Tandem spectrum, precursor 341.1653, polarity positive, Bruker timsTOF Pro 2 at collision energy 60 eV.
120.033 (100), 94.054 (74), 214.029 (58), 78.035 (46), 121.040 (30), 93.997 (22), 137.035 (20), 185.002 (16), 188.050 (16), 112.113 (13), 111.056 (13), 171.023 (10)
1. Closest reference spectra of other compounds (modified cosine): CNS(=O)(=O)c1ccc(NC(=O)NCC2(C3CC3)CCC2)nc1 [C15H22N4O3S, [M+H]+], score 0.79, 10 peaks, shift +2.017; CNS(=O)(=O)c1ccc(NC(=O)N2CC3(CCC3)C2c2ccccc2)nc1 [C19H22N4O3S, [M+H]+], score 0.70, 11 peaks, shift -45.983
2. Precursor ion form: [M+H]+
3. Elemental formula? C15H24N4O3S
4. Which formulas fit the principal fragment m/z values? 120.033 C6H4N2O+; 94.054 C5H6N2+; 78.035 C5H4N+
5. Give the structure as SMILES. CNS(=O)(=O)c1ccc(NC(=O)N2CC(C)(C)C2C(C)C)nc1
